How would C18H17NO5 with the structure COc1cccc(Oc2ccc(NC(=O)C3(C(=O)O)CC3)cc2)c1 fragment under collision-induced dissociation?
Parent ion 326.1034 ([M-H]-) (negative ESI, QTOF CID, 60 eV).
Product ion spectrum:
strong (>30%): 107.038 134.025
medium (5-30%): 226.051 106.030 175.065 198.056 78.035
weak (<5%): 131.050 174.056 199.064 92.027 108.022
